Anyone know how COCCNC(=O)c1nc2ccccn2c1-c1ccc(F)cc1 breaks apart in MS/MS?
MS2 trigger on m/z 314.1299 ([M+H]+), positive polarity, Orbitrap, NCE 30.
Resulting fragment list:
59.0488 26 C3H7O+
238.0774 39 C14H9FN3+
239.0616 72 C14H8FN2O+
257.0720 999
282.1039 106 C16H13FN3O+
296.1195 49 C17H15FN3O+
314.1300 106 C17H17FN3O2+
